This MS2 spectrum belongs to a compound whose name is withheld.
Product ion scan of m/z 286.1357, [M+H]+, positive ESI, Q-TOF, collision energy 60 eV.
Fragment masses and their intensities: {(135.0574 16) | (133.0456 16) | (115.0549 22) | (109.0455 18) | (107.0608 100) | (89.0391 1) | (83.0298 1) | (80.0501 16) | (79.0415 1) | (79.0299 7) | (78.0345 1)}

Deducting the [M+H]+ adduct from the precursor gives 286.1357 - 1.0073 = 285.1284 Da.
Accurate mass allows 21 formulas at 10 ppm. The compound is C16H16FN3O (+2.4 ppm, 10 rings plus double bonds).
Diagnostic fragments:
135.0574 C7H7N2O+, loss of C9H10FN
133.0456 C9H6F+, loss of C7H11N3O
109.0455 C7H6F+, loss of C9H11N3O; fluorobenzyl
107.0608 C6H7N2+, loss of C10H10FNO
Fragment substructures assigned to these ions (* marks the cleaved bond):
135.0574 *C(=O)CCc1ccncn1
133.0456 *CCC(*)c1ccccc1F
109.0455 *C(*)c1ccccc1F
107.0608 *CCc1ccncn1
Verdict: 1-[2-(2-fluorophenyl)azetidin-1-yl]-3-(pyrimidin-4-yl)propan-1-one, formula C16H16FN3O, SMILES O=C(CCc1ccncn1)N1CCC1c1ccccc1F.
WARNING: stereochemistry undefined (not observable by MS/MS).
